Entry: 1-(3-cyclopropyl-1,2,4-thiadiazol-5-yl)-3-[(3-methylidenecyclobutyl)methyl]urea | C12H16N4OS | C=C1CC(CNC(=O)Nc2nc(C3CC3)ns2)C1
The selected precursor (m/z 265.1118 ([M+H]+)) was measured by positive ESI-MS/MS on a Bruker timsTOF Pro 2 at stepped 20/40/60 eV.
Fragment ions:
data = [
    (68.050,9,"C4H6N+"),
    (75.001,14),
    (100.022,27),
    (114.012,2,"C3H4N3S+"),
    (115.033,7),
    (142.044,100,"C5H8N3S+"),
    (144.040,5),
    (168.023,4,"C6H6N3OS+"),
    (265.113,9,"C12H17N4OS+")
]
Ion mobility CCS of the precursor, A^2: 165.3
